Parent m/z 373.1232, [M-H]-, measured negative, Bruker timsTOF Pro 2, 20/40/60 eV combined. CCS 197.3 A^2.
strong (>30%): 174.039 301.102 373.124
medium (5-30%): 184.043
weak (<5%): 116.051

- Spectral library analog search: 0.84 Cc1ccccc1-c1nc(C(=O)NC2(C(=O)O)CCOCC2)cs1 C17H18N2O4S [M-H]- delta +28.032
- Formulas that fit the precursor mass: C19H22N2O4S (+1.2 ppm), C20H23FN2S2 (+4.8 ppm), C9H24Cl2N10S (+5.8 ppm), C19H25ClF2OS (+5.9 ppm), C15H24ClN4O3P (+8.1 ppm); 115 CHNOPSFCl formulas within 10 ppm
- Identify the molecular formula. C19H22N2O4S
- What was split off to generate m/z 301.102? C3H4O2
- Which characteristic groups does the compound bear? carboxylic acid, amide, benzene ring, thiazole
- Structure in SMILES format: Cc1ccccc1-c1nc(C(=O)N(CCC(=O)O)CC2CCCO2)cs1
- Identify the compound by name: 3-{1-[2-(2-methylphenyl)-1,3-thiazol-4-yl]-N-[(oxolan-2-yl)methyl]formamido}propanoic acid
